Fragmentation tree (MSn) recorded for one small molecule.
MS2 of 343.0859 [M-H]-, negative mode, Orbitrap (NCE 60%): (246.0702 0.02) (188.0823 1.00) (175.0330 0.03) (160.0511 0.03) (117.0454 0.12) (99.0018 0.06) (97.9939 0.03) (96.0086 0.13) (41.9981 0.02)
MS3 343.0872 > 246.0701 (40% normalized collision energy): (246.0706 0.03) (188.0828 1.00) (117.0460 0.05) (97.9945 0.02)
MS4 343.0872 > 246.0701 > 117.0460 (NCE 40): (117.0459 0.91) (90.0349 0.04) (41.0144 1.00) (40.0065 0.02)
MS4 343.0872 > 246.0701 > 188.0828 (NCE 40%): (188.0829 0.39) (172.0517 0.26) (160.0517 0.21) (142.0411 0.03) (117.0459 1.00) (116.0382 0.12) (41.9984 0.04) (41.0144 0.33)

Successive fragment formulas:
C16H15N4O3S- -(C4H3NO2)-> C12H12N3OS- -(C2H2S)-> C10H10N3O-
formula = C16H16N4O3S
smiles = CCN(C(=O)c1cccc(Nc2nccs2)c1)C1CC(=O)NC1=O
